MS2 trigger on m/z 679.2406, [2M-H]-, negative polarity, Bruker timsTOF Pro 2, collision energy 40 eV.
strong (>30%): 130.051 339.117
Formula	C16H18F2N2O4
Smiles	O=C(O)C1CN(C(=O)NC2CC(c3cc(F)cc(F)c3)C2)CCO1
